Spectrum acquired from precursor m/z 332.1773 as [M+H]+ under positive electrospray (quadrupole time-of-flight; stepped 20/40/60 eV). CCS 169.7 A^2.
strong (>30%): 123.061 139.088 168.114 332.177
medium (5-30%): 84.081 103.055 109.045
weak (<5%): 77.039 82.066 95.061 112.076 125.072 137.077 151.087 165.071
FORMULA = C18H22FN3O2
FRAGMENTS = 123.061 C8H8F+; 109.045 C7H6F+; 84.081 C5H10N+
RDBE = 9
NAME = 3-(3-fluorophenyl)-1-[3-(3-methyl-1,2,4-oxadiazol-5-yl)piperidin-1-yl]butan-1-one
SMILES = Cc1noc(C2CCCN(C(=O)CC(C)c3cccc(F)c3)C2)n1
